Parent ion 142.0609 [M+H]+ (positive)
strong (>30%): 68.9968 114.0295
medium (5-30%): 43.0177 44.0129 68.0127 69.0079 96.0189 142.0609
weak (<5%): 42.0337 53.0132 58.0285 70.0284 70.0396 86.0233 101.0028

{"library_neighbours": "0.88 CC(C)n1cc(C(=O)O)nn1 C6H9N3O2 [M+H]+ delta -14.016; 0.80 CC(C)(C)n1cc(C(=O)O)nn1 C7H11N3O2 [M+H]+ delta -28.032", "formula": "C5H7N3O2", "neutral_losses": "C2H4 (ethylene) to 114.0295", "smiles": "CCn1nncc1C(=O)O", "name": "1-ETHYL-1H-1,2,3-TRIAZOLE-5-CARBOXYLIC ACID", "instrument": "Orbitrap ID-X", "collision_energy": "NCE 30"}
